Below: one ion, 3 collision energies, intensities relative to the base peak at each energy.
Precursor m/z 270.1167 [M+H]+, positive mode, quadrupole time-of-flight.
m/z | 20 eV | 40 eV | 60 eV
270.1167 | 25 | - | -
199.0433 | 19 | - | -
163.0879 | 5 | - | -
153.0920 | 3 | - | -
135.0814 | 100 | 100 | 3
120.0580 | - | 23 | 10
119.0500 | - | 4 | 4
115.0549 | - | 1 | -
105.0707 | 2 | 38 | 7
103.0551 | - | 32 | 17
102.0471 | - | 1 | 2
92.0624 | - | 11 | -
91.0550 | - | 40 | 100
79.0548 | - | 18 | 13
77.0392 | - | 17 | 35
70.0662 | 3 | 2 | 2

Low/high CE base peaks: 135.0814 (C9H11O+) / 91.0550 (C7H7+).
Fragments	199.0433 C9H11O3S+, 135.0814 C9H11O+, 120.0580 C8H8O+, 105.0707 C8H9+, 103.0551 C8H7+, 92.0624 C7H8+, 91.0550 C7H7+, 77.0392 C6H5+
Formula	C13H19NO3S
Smiles	COc1cc(S(=O)(=O)N2CCCC2)c(C)cc1C
